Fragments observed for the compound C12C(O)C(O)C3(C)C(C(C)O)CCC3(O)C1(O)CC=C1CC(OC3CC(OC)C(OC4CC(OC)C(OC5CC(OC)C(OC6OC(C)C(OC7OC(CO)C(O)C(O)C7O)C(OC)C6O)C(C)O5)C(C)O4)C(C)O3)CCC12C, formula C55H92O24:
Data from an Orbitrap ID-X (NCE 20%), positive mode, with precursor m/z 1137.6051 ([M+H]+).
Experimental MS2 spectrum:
big peaks, >30%	97.0646; 145.0858; 347.2223 [C21H31O4+]
mid-size peaks, 5-30%	95.0490; 113.0596; 273.1345; 311.1994; 329.2113 [C21H29O3+]; 365.2325 [C21H33O5+]; 383.2430 [C21H35O6+]
